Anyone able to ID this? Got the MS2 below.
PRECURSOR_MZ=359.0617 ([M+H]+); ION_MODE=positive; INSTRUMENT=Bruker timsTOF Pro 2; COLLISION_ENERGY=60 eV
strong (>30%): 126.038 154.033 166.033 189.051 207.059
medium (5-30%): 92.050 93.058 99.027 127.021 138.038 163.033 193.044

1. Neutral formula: C16H14N4O2S2
2. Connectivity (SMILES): c12c(C)c(C)sc1[nH]c(CCc1nc(-c3ccsc3)no1)nc2=O
